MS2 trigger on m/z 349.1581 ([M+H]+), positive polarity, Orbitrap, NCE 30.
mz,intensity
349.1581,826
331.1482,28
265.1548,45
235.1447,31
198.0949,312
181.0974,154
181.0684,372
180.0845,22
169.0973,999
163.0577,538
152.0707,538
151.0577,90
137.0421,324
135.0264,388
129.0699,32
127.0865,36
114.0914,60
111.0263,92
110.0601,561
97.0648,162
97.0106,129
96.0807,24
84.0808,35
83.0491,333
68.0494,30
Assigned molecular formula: C18H24N2O3S
In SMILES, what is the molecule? Cc1noc(C)c1CCC(=O)NCC1(c2ccsc2)CCOCC1
